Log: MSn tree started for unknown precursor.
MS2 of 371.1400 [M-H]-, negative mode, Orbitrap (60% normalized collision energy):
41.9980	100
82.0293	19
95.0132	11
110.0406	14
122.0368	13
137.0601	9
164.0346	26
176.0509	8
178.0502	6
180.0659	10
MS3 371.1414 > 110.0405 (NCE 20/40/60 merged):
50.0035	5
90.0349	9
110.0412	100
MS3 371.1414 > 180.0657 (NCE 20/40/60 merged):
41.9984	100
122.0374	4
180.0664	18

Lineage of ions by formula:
C20H20FN2O4- -(C14H15NO4)-> C6H5FN-
C20H20FN2O4- -(C11H10FNO)-> C9H10NO3-
{"formula": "C20H21FN2O4", "smiles": "COc1cc(OC)cc(C(=O)NCC2CC(=O)N(c3ccc(F)cc3)C2)c1"}
